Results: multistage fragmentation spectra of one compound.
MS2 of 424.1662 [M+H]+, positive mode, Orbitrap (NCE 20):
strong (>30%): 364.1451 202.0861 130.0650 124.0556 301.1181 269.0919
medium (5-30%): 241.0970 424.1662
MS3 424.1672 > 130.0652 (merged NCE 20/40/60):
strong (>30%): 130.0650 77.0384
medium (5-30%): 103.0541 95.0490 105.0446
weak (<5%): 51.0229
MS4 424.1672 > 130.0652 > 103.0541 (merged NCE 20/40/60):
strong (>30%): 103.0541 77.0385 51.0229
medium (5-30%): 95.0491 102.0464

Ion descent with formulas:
C23H23FN3O4+ -(C14H15FN2O4)-> C9H8N+ -(CHN)-> C8H7+
Q: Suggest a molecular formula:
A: C23H22FN3O4
Q: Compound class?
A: Peptidomimetics / Hybrid peptides
Q: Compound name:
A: EiM08-09419
Q: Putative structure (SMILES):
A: COC(=O)C(Cc1c[nH]c2ccccc12)NC(=O)C1CC(=O)N(c2ccccc2F)C1
